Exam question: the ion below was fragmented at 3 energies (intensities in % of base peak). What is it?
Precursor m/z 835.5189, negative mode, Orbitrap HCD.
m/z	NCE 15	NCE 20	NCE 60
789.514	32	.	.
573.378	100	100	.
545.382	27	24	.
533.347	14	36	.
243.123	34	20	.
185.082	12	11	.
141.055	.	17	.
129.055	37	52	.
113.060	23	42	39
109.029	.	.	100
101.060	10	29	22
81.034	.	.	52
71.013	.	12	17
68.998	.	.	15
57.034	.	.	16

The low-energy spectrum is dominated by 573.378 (C34H53O7-), the high-energy spectrum by 109.029 (C6H5O2-).
Ion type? [M+HCOO]-. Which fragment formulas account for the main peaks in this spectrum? 789.514 C45H73O11-; 573.378 C34H53O7-; 545.382 C33H53O6-; 533.347 C31H49O7-; 141.055 C7H9O3-; 129.055 C6H9O3-; 113.060 C6H9O2-; 109.029 C6H5O2-. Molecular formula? C45H74O11. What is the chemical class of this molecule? Macrolides and analogues. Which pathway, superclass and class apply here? Polyketides / Macrolides. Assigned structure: C1(O)C(C)C(=O)C(C)C(O)C(C)C=CC(=O)OC2C(C)C(CCC(CC)C=CC=CCC(C)C(O)C(C)(O)C(=O)C1C)OC1(CCC(C)C(CC(C)O)O1)C2C. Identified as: Oligomycin A.
